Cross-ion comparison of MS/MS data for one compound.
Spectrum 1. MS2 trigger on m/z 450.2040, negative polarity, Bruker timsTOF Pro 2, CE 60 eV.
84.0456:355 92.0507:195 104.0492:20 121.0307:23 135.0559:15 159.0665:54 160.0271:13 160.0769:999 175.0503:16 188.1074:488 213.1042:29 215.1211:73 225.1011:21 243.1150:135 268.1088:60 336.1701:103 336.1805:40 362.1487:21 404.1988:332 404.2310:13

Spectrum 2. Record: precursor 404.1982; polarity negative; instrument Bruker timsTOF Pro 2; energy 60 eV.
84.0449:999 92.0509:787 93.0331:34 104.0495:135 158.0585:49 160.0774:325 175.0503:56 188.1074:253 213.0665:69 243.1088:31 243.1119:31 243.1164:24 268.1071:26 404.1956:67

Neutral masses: 405.2058 from 450.2040 as [M+HCOO]-; 405.2055 from 404.1982 as [M-H]-.
Which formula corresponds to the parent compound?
C24H27N3O3
Major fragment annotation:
from the [M-H]- precursor, 188.1074 C12H14NO-, 160.0774 C10H10NO-, 104.0495 C7H6N-, 92.0509 C6H6N-, 84.0449 C4H6NO-
Write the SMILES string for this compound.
O=C(Nc1cccc(C(=O)NCc2cccc(C(=O)N3CCCCC3)c2)c1)C1CC1
